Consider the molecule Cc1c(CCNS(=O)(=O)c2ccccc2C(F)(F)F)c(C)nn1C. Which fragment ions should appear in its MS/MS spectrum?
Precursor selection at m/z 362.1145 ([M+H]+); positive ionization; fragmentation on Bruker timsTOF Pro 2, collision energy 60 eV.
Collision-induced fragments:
Mass  I  label
80.050  20  C5H6N+
81.058  19
82.066  65
94.066  13  C6H8N+
95.066  8
96.081  9
109.076  19  C6H9N2+
121.076  14  C7H9N2+
122.084  22  C7H10N2+
123.092  31  C7H11N2+
124.099  9  C7H12N2+
137.108  100  C8H13N2+
